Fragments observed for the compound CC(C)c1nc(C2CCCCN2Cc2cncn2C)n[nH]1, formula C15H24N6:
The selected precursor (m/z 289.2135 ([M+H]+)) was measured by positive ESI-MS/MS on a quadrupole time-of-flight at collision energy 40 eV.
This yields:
83.0613 3
95.0612 100
138.1032 3
150.1028 3
164.1186 23
165.1138 7
176.1185 5
178.1348 17
190.1339 4
193.1456 12
207.1608 30
CCS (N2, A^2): 172.8
